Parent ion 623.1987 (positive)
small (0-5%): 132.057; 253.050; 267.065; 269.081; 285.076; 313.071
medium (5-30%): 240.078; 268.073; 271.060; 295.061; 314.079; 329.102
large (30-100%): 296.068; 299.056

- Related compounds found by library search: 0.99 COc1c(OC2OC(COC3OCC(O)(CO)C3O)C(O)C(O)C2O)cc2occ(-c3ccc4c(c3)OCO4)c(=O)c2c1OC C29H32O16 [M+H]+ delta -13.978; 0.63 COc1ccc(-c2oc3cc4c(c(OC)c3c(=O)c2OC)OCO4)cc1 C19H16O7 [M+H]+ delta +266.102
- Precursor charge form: [M+H]+
- What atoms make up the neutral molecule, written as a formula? C29H34O15
- Fragment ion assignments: 329.102 C18H17O6+; 296.068 C17H12O5+; 268.073 C16H12O4+
- Assigned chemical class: Isoflavonoids / Isoflavonoid O-glycosides
- SMILES: COc1ccc(-c2coc3c(OC)c(OC)cc(OC4OC(CO)C(O)C(O)C4OC4OCC(O)C(O)C4O)c3c2=O)cc1
- Instrument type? Orbitrap ID-X
- Energy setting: NCE 60
